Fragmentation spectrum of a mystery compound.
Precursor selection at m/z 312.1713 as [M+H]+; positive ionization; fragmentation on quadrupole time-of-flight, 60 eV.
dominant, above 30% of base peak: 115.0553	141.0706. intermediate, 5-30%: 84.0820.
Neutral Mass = 311.1634
Precursor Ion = C18H22N3O2+
Fragments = 141.0706 C11H9+; 84.0820 C5H10N+
Diagnostic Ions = 84.0820 = tetrahydropyridinium (piperidine type)
Formula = C18H21N3O2
Rdbe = 10
Groups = amide, urea, benzene ring, piperidine
Smiles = NC(=O)NC1CCN(C(=O)Cc2cccc3ccccc23)CC1
Name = {1-[2-(naphthalen-1-yl)acetyl]piperidin-4-yl}urea
